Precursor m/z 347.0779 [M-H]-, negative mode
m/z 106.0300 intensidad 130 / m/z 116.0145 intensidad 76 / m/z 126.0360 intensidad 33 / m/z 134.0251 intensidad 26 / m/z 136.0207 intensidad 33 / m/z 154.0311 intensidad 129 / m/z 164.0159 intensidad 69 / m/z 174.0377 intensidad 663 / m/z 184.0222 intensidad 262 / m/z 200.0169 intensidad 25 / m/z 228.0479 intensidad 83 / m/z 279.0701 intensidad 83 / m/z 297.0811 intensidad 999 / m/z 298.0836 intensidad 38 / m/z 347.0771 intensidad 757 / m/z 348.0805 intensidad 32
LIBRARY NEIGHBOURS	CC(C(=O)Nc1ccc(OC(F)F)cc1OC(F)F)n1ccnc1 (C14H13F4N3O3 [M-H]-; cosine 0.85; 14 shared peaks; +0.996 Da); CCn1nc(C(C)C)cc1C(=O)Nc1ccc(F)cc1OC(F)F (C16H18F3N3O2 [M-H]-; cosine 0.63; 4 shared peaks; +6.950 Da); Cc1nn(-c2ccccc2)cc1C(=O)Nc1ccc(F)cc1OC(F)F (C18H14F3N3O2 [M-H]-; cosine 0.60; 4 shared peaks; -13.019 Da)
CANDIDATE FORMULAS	C13H12F4N4O3 (+1.8 ppm), C8H16ClF3N8S (-2.2 ppm), C12H18FN4O3PS (+8.8 ppm), C18H12F4N2O (-9.8 ppm); 111 CHNOPSFCl formulas within 10 ppm
FORMULA	C13H12F4N4O3
SMILES	CC(C(=O)Nc1ccc(OC(F)F)cc1OC(F)F)n1cncn1
INSTRUMENT	Bruker timsTOF Pro 2
COLLISION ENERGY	20/40/60 eV combined
CCS	170.2
